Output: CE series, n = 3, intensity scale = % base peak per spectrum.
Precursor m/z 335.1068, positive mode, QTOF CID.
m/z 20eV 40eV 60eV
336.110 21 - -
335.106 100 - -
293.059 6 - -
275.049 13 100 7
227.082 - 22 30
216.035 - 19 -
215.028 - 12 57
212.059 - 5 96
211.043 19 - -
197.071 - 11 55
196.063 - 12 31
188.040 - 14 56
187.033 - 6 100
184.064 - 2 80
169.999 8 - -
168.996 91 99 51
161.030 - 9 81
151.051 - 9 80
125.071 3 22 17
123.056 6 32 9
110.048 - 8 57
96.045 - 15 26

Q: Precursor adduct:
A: [M+H]+
Q: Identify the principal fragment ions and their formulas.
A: 275.049 C13H11N2O3S+, 227.082 C13H11N2O2+, 216.035 C11H8N2OS+, 215.028 C11H7N2OS+, 212.059 C12H8N2O2+, 211.043 C10H11O3S+, 197.071 C12H9N2O+, 168.996 C7H5O3S+
Q: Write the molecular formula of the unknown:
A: C16H18N2O4S
Q: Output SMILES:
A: N(C(=O)c1ccccc1S(=O)(=O)C(C)C)c1ccc(OC)nc1
